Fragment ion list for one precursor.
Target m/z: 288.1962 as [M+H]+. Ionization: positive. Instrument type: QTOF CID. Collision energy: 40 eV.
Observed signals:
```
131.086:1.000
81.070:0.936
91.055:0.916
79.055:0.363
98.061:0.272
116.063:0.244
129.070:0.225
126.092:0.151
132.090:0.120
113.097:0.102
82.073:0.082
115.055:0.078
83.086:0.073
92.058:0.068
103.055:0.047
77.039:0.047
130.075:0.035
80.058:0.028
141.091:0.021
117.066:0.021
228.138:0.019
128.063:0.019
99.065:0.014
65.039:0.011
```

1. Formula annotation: C18H25NO2
2. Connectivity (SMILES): COCCC1(C(=O)NCC2CC2c2ccccc2)CCC1
